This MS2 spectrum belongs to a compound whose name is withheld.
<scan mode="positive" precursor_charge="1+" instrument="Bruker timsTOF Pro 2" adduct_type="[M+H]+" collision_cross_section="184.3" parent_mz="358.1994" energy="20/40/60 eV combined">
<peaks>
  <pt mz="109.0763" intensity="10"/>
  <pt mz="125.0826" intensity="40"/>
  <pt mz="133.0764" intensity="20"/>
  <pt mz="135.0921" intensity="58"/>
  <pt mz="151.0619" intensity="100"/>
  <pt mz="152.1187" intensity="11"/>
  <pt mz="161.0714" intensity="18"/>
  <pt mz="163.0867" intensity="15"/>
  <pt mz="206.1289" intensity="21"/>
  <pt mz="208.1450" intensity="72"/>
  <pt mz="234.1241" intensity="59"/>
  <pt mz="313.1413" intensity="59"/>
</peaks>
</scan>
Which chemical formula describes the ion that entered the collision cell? C17H24N7O2+. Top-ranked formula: C17H23N7O2. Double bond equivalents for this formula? 10. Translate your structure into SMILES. CCN1C(=O)CC(C(=O)Nc2nncn2C2CC2)C1c1cnn(C)c1C.
